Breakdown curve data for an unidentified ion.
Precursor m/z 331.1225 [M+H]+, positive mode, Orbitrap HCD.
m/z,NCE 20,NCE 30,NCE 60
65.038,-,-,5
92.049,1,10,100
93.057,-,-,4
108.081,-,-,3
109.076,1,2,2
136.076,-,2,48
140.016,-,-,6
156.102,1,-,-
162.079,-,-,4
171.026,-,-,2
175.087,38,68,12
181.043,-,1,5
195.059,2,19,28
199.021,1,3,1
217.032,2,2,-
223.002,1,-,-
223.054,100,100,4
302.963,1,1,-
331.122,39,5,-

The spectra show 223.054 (C10H11N2O2S+) as the strongest signal at low energy, with 92.049 (C6H6N+) taking its place at high energy.
{"fragments": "223.054 C10H11N2O2S+, 195.059 C9H11N2OS+, 175.087 C10H11N2O+, 92.049 C6H6N+", "formula": "C16H18N4O2S", "smiles": "CCc1cc(=O)n2c(n1)SCC2CC(=O)NCc1ccncc1"}
